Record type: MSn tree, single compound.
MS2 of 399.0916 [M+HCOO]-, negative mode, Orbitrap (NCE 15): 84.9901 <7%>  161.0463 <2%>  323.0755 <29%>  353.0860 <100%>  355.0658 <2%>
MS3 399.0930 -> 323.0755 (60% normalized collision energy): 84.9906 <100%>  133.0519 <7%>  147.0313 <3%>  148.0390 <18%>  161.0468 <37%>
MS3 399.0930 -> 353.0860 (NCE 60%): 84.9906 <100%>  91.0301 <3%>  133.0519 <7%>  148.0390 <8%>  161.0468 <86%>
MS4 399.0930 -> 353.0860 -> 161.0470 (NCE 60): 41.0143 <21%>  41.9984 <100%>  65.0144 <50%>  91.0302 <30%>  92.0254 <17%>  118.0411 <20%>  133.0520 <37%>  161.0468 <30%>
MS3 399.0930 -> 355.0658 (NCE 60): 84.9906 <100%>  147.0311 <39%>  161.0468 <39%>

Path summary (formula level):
C16H14F3N4O5- -(C2H4O3)-> C14H10F3N4O2-
C16H14F3N4O5- -(CH2O2)-> C15H12F3N4O3- -(C8H7F3O2)-> C7H5N4O-
formula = C15H13F3N4O3
smiles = Cc1noc2ncnc(NC(CO)c3ccccc3OC(F)(F)F)c12
